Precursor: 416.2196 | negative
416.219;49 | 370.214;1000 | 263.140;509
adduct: [M+HCOO]-
candidate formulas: C21H29N3O3 (+1.4 ppm), C21H29F4N (-6.0 ppm), C16H35F2N3S2 (-7.1 ppm), C14H34N3O6P (+7.7 ppm); 42 CHNOPSFCl formulas within 10 ppm
formula: C21H29N3O3
smiles: COc1cc(CNC(=O)NC2CCCCC2C#N)ccc1OC1CCCC1
instrument: Bruker timsTOF Pro 2
collision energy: 20 eV
ccs: 210.4
